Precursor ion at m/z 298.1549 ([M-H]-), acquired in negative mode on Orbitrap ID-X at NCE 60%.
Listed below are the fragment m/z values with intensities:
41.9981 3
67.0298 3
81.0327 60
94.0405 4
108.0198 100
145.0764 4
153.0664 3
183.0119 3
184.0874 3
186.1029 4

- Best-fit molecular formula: C17H21N3O2
- Fragment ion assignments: 186.1029 C11H12N3-, 184.0874 C11H10N3-, 108.0198 C4H2N3O-, 94.0405 C4H4N3-, 81.0327 C3H3N3-, 67.0298 C3H3N2-, 41.9981 CNO-
- Assigned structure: O=C(Nc1ccnn1Cc1cccc(C)c1)C1CCOCC1
